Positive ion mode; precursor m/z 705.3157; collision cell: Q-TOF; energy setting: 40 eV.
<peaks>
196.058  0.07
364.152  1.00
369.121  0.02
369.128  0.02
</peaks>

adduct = [2M+Na]+
formula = C20H23NO4
groups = carboxylic acid; amide; benzene ring
smiles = CC1CC(C(=O)NC(C)(C)c2ccc3ccccc3c2)OC1C(=O)O
